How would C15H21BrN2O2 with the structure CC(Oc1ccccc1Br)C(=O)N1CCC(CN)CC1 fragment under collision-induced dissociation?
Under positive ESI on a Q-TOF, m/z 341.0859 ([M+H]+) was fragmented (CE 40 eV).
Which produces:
m_z <- c(85.089, 96.081, 98.097, 120.057, 124.112, 141.115, 198.976)
height <- c(18, 100, 78, 69, 46, 28, 26)
ann <- c("C5H11N+", "C6H10N+", "C6H12N+", "C8H8O+", "C8H14N+", "C8H15NO+", "C8H8BrO+")
Collision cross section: 166.9
